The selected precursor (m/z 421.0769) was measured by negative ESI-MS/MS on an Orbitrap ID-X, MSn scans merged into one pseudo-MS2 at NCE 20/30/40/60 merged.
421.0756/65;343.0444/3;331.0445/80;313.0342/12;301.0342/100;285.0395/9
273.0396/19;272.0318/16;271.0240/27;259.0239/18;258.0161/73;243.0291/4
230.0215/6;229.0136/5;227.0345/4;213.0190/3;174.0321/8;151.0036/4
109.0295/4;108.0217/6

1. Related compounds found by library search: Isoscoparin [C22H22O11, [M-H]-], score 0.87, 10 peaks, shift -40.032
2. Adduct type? [M-H]-
3. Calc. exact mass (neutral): 422.0849
4. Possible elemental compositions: C16H22Cl2FN4O2P (+0.1 ppm), C12H21ClF2N4O6S (+0.8 ppm), C20H19FO7S (+1.5 ppm), C19H18O11 (-1.7 ppm), C18H17Cl2FN6O (+4.0 ppm); 143 CHNOPSFCl formulas within 5 ppm
5. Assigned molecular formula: C19H18O11
6. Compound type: 1-benzopyrans
7. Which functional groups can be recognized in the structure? phenol, alcohol, benzene ring
8. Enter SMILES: O=c1c2cc(O)c(O)cc2oc2c(C3OC(CO)C(O)C(O)C3O)c(O)cc(O)c12
9. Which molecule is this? Isomangiferin
10. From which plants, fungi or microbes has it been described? Iris domestica, Mangifera indica, Hypericum sikokumontanum, Hypericum maculatum, among others
